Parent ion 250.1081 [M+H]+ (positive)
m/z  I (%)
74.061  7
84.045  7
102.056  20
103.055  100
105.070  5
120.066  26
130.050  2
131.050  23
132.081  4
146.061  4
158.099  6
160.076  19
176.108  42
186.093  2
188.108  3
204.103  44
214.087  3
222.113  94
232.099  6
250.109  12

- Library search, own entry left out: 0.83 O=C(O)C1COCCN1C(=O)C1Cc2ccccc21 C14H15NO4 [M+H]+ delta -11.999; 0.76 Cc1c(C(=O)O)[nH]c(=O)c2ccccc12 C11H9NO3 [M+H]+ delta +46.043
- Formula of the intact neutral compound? C13H15NO4
- Formula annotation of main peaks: 222.113 C12H16NO3+, 204.103 C12H14NO2+, 103.055 C8H7+
- RDBE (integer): 7
- What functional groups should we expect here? carboxylic acid; amide; alcohol; benzene ring
- Proposed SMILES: CC(O)(CNC(=O)C1Cc2ccccc21)C(=O)O
- Name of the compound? 3-({bicyclo[4.2.0]octa-1,3,5-trien-7-yl}formamido)-2-hydroxy-2-methylpropanoic acid
- MS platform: Bruker timsTOF Pro 2
- Collision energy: 20 eV
- CCS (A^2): 154.9
